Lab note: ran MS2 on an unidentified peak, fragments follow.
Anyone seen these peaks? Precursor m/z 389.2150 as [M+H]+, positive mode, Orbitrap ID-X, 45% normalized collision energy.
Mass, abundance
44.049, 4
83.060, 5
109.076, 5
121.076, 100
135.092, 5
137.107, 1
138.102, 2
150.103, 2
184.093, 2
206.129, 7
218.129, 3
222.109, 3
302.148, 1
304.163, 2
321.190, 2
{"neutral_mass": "388.2075", "precursor_ion": "C21H27F2N4O+", "fragments": "206.129 C11H16N3O+, 121.076 C7H9N2+, 83.060 C4H7N2+", "formula": "C21H26F2N4O", "rdbe": "10", "groups": "amide, tertiary amine, benzene ring, pyrrolidine, imidazole, aryl fluoride", "smiles": "C(Cc1c(F)cccc1F)CN1CC(NC(=O)C2CC2)C(c2nccn2C)C1"}
